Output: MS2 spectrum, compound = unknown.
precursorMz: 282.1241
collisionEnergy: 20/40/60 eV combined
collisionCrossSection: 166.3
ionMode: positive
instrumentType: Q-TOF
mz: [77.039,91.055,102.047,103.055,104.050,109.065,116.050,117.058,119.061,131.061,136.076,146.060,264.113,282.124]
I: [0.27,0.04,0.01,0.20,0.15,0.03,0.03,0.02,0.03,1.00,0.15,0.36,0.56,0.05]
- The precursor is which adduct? [M+H]+
- Molecular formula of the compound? C16H15N3O2
- Best-matching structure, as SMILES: Cc1cccc(NC(=O)Cn2ncc3ccccc32)c1O
- Title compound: N-(2-hydroxy-3-methylphenyl)-2-(1H-indazol-1-yl)acetamide
